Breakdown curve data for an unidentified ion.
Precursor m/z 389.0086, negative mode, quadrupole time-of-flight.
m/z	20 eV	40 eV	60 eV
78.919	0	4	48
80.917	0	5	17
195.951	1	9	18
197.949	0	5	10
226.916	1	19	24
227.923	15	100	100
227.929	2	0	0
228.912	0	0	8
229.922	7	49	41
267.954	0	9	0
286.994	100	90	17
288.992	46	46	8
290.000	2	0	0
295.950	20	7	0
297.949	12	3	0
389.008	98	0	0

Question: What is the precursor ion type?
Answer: [M-H]-
Question: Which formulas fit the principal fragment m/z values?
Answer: 295.950 C10H7BrN3OS-; 227.923 C6H3BrN3S-; 195.951 C6H3BrN3-; 78.919 Br-
Question: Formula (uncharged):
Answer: C16H15BrN4OS
Question: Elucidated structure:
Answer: c1cccc(NC(=O)C(CC)Sc2nc3cc(Br)cnc3[nH]2)c1
